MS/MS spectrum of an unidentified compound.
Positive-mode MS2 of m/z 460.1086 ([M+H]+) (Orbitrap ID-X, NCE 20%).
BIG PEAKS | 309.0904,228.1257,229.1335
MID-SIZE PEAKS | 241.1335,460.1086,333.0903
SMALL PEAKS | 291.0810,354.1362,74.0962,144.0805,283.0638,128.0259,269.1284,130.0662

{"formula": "C22H22ClN3O4S", "smiles": "O=C(CS(=O)(=O)c1cn(CC(=O)N2CCCC2)c2ccccc12)Nc1cccc(Cl)c1"}
